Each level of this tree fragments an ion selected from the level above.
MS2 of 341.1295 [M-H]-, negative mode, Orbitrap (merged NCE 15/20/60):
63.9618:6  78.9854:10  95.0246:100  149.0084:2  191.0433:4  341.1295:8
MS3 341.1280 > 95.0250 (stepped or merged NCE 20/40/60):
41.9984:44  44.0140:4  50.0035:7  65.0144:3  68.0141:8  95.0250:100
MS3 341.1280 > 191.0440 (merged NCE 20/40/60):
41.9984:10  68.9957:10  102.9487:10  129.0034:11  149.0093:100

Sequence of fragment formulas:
C14H21N4O4S- -(C10H18N2O3S)-> C4H3N2O-
What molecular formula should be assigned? C14H22N4O4S. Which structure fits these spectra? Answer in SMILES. CN(CC(=O)NC1CCC(Oc2ncccn2)CC1)S(C)(=O)=O.
